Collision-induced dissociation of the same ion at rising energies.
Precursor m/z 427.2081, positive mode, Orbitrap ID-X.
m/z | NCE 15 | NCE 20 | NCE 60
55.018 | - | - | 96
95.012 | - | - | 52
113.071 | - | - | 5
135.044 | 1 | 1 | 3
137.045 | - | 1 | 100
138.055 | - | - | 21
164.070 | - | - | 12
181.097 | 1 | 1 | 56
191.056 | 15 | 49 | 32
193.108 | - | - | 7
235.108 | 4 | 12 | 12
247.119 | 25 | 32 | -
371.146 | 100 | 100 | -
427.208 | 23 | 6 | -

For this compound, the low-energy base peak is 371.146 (C17H19N6O4+) and the high-energy base peak is 137.045 (C5H5N4O+).
Question: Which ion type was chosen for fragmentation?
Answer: [M+H]+
Question: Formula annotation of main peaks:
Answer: 371.146 C17H19N6O4+, 247.119 C12H15N4O2+, 235.108 C12H15N2O3+, 191.056 C8H7N4O2+, 181.097 C9H13N2O2+, 164.070 C9H10NO2+, 138.055 C7H8NO2+, 137.045 C5H5N4O+
Question: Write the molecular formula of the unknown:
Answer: C21H26N6O4
Question: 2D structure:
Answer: CC(C)(C)n1ncc2c(=O)n(CCC(=O)N3CCN(C(=O)c4ccco4)CC3)cnc21
